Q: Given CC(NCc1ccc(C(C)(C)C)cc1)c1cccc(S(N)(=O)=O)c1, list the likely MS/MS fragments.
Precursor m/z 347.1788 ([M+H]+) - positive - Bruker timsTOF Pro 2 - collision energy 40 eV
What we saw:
91.0542 (3, C7H7+), 103.0542 (3, C8H7+), 104.0619 (2, C8H8+), 105.0701 (19, C8H9+), 107.0859 (3, C8H11+), 117.0704 (9, C9H9+), 119.0859 (23, C9H11+), 132.0939 (30, C10H12+), 147.1174 (100, C11H15+), 184.0431 (4, C8H10NO2S+)
Collision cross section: 195.7
